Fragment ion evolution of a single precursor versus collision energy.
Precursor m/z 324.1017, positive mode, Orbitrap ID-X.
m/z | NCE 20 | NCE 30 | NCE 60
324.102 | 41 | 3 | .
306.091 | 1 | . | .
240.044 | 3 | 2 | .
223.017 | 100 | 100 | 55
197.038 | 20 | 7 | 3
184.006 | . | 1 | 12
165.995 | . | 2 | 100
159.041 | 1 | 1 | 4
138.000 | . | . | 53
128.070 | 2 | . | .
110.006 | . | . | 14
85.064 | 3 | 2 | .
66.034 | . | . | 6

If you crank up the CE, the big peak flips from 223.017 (C9H7N2O3S+) to 165.995 (C7H4NO2S+).
{"adduct": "[M+H]+", "formula": "C14H17N3O4S", "smiles": "Cn1c(=O)c2cc(C(=O)NCC3CCCO3)sc2n(C)c1=O"}
